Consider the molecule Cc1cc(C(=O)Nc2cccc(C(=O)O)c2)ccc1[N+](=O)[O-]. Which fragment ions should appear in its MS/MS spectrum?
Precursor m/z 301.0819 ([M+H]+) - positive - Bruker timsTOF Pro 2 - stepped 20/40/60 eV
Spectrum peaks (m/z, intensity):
+++ 30-100% | 118.041 [C8H6O+], 164.035 [C8H6NO3+], 283.072 [C15H11N2O4+]
++ 5-30% | 78.047 [C6H6+], 89.039 [C7H5+], 90.046 [C7H6+], 105.034 [C7H5O+], 106.042 [C7H6O+], 208.076 [C14H10NO+], 301.082 [C15H13N2O5+]
+ 0-5% | 180.081 [C13H10N+], 209.082
Collision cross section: 175.9
